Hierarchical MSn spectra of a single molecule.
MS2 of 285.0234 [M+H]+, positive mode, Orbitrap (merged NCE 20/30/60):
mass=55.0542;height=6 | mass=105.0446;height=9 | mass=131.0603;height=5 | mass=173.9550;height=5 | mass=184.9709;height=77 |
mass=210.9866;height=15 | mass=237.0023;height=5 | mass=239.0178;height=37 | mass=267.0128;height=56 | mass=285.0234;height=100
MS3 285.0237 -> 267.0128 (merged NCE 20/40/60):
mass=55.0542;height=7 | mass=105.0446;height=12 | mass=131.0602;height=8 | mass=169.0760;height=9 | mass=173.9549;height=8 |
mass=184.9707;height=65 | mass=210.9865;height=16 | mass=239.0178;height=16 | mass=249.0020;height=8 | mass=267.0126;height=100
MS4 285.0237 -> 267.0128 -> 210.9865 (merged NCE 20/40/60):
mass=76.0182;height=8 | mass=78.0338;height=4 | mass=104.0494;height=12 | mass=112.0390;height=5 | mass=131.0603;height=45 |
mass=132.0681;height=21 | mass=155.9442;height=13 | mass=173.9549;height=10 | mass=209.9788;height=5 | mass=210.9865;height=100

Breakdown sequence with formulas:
C11H14BrN2O2+ -(H2O)-> C11H12BrN2O+ -(C3H4O)-> C8H8BrN2+
Q: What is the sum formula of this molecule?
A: C11H13BrN2O2
Q: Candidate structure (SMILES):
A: O=C(O)C1CCN(c2cccc(Br)n2)CC1
